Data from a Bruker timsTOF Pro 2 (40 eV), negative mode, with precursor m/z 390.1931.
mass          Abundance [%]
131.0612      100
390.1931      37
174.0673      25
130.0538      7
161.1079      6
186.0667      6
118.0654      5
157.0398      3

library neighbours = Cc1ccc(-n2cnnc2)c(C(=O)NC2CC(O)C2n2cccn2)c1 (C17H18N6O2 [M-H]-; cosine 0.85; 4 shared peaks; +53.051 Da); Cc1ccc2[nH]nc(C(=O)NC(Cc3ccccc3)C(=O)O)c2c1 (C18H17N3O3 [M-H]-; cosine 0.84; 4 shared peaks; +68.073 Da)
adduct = [M-H]-
candidate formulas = C22H25N5O2 (-1.1 ppm), C16H30ClN5O4 (+4.5 ppm), C17H31ClFN5S (+7.9 ppm), C13H28F3N5O5 (-9.9 ppm); 63 CHNOPSFCl formulas within 10 ppm
formula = C22H25N5O2
rdbe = 13
groups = amide; aniline nitrogen; benzene ring; piperazine; pyrazole
smiles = O=C(Cc1ccc2cn[nH]c2c1)NCCC(=O)N1CCN(c2ccccc2)CC1
name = 2-(1H-indazol-6-yl)-N-[3-oxo-3-(4-phenylpiperazin-1-yl)propyl]acetamide
